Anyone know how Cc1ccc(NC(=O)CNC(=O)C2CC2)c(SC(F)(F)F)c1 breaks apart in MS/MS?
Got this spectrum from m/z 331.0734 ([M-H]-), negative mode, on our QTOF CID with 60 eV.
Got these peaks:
    100.968=14 = CF3S-
    136.023=21 = C7H6NS-
    137.030=100 = C7H7NS-
    163.008=3
    164.018=54 = C8H6NOS-
    166.012=3
    191.001=2
